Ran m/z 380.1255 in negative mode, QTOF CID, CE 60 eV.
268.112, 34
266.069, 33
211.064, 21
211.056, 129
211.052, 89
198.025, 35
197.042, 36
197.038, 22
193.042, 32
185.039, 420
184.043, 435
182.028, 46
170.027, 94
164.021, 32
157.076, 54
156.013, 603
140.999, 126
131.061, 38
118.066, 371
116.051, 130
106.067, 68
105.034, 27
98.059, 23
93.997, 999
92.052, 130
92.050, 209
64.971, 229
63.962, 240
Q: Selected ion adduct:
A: [M-H]-
Q: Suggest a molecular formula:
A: C15H22F3N3O3S
Q: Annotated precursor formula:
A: C15H21F3N3O3S-
Q: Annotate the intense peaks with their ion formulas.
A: 185.039 C7H9N2O2S-; 184.043 C8H10NO2S-; 156.013 C6H6NO2S-; 118.066 C8H8N-; 93.997 CH4NO2S-
Q: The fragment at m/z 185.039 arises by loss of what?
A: C8H12F3NO
Q: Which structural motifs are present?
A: alcohol; tertiary amine; aniline nitrogen; sulfonamide; benzene ring; piperazine; trifluoromethyl
Q: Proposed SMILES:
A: CNS(=O)(=O)c1ccccc1N1CCN(CC(O)CC(F)(F)F)CC1
Q: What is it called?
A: N-methyl-2-[4-(4,4,4-trifluoro-2-hydroxybutyl)piperazin-1-yl]benzene-1-sulfonamide
